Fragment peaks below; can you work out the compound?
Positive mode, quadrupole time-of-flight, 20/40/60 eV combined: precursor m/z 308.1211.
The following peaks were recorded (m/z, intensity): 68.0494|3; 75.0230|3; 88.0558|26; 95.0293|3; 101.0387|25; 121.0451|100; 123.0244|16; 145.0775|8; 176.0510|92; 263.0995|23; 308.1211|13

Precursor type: [M+H]+. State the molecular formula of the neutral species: C15H15F2N3O2. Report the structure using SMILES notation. NC(=O)C1CC(F)CN1Cc1ncc(-c2ccccc2F)o1.
